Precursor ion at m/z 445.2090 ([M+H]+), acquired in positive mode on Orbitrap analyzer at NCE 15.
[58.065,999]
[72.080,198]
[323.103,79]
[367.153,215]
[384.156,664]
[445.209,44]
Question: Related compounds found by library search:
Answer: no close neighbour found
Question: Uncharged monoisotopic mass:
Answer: 444.2009
Question: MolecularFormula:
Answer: C22H28N4O6
Question: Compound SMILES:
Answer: C[N+](C)([O-])CCNc1ccc(NCC[N+](C)(C)[O-])c2c1C(=O)c1c(O)ccc(O)c1C2=O
Question: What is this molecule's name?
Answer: Banoxantrone
